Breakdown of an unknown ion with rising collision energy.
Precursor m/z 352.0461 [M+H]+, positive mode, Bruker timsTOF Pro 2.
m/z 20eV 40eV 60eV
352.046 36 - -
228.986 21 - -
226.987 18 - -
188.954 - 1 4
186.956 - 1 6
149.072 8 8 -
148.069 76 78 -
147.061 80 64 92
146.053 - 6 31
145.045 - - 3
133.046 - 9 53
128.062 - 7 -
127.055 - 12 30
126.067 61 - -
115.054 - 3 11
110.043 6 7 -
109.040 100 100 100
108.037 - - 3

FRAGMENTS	226.987 C10H9BrF+; 148.069 C10H9F+; 147.061 C10H8F+; 146.053 C10H7F+; 133.046 C9H6F+; 127.055 C10H7+; 126.067 C5H8N3O+; 115.054 C9H7+
FORMULA	C15H15BrFN3O
NAME	3-methyl-N-[(1r,3r)-3-(3-bromo-4-fluorophenyl)cyclobutyl]-1H-pyrazole-5-carboxamide
SMILES	Cc1cc(C(=O)NC2CC(c3ccc(F)c(Br)c3)C2)[nH]n1
